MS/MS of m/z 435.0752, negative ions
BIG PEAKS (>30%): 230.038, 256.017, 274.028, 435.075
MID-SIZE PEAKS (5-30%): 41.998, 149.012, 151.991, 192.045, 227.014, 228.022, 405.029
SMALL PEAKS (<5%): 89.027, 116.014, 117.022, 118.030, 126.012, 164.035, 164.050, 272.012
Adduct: [M-H]-
Formula: C23H17ClN2O5
Fragments: 256.017 C14H7ClNO2-; 230.038 C13H9ClNO-; 228.022 C13H7ClNO-
Diagnostic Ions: 41.998 = cyanate
Groups: amide, imide, methoxy, benzene ring, aryl chloride
Smiles: c1(Cl)ccc(N2C(=O)c3ccc(C(=O)Nc4cc(OC)ccc4OC)cc3C2=O)cc1
Name: 2-(4-chlorophenyl)-N-(2,5-dimethoxyphenyl)-1,3-dioxo-2,3-dihydro-1H-isoindole-5-carboxamide
Instrument: Orbitrap ID-X, MSn scans merged into one pseudo-MS2
Collision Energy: merged NCE 20/40/45/60
